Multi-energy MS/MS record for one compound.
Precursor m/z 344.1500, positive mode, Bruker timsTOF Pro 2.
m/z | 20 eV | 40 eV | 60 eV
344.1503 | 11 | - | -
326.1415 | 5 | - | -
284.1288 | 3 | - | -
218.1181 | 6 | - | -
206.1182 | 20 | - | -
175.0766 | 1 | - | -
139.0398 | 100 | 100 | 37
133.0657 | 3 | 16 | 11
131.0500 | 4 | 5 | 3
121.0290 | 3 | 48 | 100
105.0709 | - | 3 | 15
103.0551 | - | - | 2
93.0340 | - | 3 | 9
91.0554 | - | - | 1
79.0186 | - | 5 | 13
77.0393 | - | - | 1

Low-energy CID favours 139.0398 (C7H7O3+), whereas high-energy CID favours 121.0290 (C7H5O2+).
Question: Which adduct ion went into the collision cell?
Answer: [M+H]+
Question: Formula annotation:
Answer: C19H21NO5
Question: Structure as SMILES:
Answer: Cc1oc(CN(C)C(=O)CC2CCOc3ccccc32)cc1C(=O)O
